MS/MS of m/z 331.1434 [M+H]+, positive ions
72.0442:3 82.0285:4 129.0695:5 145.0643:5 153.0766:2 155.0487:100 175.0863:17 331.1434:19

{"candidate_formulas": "C16H19ClN6 (+0.5 ppm), C13H28ClO5P (-0.5 ppm), C21H18N2O2 (-2.1 ppm), C13H20ClFN6O (-3.0 ppm); 28 CHNOPSFCl formulas within 5 ppm", "formula": "C21H18N2O2", "fragments": "175.0863 C10H11N2O+; 155.0487 C11H7O+; 129.0695 C10H9+", "rdbe": "14", "smiles": "O=C1CCc2cc(NC(=O)c3cccc4ccccc34)ccc2N1C", "instrument": "Orbitrap ID-X", "collision_energy": "NCE 45%"}
